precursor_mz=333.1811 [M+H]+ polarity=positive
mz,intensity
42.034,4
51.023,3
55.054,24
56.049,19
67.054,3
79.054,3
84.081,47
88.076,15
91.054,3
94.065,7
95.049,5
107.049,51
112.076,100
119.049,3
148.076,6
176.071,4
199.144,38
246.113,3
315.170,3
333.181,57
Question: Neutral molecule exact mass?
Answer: 332.1736
Question: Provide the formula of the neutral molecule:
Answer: C18H24N2O4
Question: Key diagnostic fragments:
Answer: 84.081 = tetrahydropyridinium (piperidine type)
Question: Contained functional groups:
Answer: amide; phenol; benzene ring; piperidine; morpholine
Question: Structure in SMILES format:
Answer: O=C(Cc1cccc(O)c1)N1CCC(C(=O)N2CCOCC2)CC1
Question: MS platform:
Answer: Orbitrap ID-X, MSn scans merged into one pseudo-MS2
Question: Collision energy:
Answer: NCE 20/30/40/60 merged
